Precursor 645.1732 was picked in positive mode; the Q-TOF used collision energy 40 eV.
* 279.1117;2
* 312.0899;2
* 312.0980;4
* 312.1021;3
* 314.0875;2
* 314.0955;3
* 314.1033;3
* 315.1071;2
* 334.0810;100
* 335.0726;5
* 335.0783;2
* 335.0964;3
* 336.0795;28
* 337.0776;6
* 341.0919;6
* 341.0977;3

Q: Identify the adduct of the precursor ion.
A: [2M+Na]+
Q: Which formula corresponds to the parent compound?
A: C15H18ClNO4
Q: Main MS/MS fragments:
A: 334.0810 C15H18ClNNaO4+
